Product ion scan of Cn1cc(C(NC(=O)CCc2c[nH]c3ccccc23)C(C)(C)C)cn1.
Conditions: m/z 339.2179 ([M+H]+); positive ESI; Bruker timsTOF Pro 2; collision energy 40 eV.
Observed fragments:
strong (>30%): 151.123 [C9H15N2+] 95.061 [C5H7N2+] 109.077
medium (5-30%): 83.061 [C4H7N2+]
weak (<5%): 130.066 [C9H8N+] 86.097 [C5H12N+] 136.100 [C8H12N2+] 69.071 [C5H9+]
